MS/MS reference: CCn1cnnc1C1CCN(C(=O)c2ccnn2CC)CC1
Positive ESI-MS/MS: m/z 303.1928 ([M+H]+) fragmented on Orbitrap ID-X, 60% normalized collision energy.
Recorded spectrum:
82.0651 4 C5H8N+
95.0240 100 C4H3N2O+
98.0713 3 C4H8N3+
108.0556 2 C5H6N3+
113.0346 8
123.0553 55 C6H7N2O+
136.0870 9 C7H10N3+
164.1183 6 C9H14N3+
181.1450 9 C9H17N4+
207.1241 5 C10H15N4O+
